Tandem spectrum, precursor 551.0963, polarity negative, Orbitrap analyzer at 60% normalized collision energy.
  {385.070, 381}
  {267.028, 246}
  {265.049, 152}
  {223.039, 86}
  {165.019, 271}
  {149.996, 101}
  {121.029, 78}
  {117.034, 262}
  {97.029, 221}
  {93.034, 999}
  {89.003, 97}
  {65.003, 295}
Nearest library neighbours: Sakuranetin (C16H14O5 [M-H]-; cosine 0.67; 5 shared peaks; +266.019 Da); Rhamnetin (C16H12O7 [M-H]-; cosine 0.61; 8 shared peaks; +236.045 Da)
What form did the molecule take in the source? [M-H]-
Determine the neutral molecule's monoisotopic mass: 552.1056
Formula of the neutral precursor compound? C31H20O10
Top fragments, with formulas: 385.070 C23H13O6-, 267.028 C15H7O5-, 265.049 C16H9O4-, 223.039 C14H7O3-, 93.034 C6H5O-
Which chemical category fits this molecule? Phenylpropanoids and polyketides > Flavonoids > Biflavonoids and polyflavonoids
Identify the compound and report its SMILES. COc1cc(O)c2c(=O)c(-c3c(O)cc(O)c4c(=O)cc(-c5ccc(O)cc5)oc34)c(-c3ccc(O)cc3)oc2c1
Compound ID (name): 3-[5,7-dihydroxy-2-(4-hydroxyphenyl)-4-oxochromen-8-yl]-5-hydroxy-2-(4-hydroxyphenyl)-7-methoxychromen-4-one
